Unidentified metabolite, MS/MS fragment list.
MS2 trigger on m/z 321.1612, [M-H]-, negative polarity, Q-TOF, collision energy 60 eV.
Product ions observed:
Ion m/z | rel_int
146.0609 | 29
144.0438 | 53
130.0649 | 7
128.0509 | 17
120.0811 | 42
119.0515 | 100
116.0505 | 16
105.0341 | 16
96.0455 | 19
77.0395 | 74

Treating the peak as [M-H]- leaves a neutral of 321.1612 + 1.0073 = 322.1685 Da.
Candidate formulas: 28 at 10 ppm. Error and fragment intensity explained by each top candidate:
C20H22N2O2 +1.1 ppm, 100%
C17H23FN2O3 -2.5 ppm, 100%
C13H19FN8O +5.9 ppm, 100%
C17H26N2O2S -9.4 ppm, 100%
Parsimony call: C20H22N2O2 (+1.1 ppm, RDBE 11) beats C17H23FN2O3, which covers the fragments equally but needs more heteroatom kinds.
Fragment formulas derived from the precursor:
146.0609 C9H8NO-, loss of C11H13NO
144.0438 C9H6NO-, loss of C11H15NO
128.0509 C9H6N-, loss of C11H15NO2
120.0811 C8H10N-, loss of C12H11NO2
119.0515 C8H7O-, loss of C12H14N2O
116.0505 C8H6N-, loss of C12H15NO2
105.0341 C7H5O-, loss of C13H16N2O
96.0455 C5H6NO-, loss of C15H15NO
77.0395 C6H5-, loss of C14H16N2O2
Cleavage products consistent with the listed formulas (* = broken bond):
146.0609 *C(=O)Nc1ccccc1CC
144.0438 *CCN(*)C(=O)c1ccccc1
120.0811 *Nc1ccccc1CC
105.0341 *C(=O)c1ccccc1
So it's CCc1ccccc1NC(=O)C1CCCN1C(=O)c1ccccc1, which fits C20H22N2O2.
